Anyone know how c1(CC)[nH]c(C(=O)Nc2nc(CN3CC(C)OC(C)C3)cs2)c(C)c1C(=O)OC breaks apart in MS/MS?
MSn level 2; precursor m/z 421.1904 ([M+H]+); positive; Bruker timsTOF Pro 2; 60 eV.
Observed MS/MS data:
69.0451	3
70.9953	5
79.0544	2	C6H7+
86.0062	6	C3H4NS+
98.0970	6	C6H12N+
106.0659	4	C7H8N+
113.0175	100	C4H5N2S+
115.0130	5
116.1078	15	C6H14NO+
134.0611	9	C8H8NO+
138.9967	3	C5H3N2OS+
162.0558	10	C9H8NO2+
194.0820	54	C10H12NO3+
CCS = 213.4
